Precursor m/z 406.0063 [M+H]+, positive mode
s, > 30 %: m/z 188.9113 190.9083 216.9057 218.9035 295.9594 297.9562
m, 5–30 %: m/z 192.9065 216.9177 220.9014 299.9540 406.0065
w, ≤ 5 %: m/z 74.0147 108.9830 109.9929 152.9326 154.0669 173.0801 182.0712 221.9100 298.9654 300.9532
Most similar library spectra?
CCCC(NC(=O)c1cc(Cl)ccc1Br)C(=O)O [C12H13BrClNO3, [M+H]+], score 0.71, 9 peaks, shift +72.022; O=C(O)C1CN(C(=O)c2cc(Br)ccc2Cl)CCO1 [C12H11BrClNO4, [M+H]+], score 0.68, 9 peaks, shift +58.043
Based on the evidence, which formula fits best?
C16H13BrClN5O
Which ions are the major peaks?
295.9594 C11H8BrClN3+; 216.9057 C7H3BrClO+; 188.9113 C6H3BrCl+; 109.9929 C6H3Cl+
Report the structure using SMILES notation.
Cc1ccc(-n2nc(C)cc2NC(=O)c2ccc(Br)c(Cl)c2)nn1
MS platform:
Bruker timsTOF Pro 2
Which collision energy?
stepped 20/40/60 eV
Collision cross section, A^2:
187.9
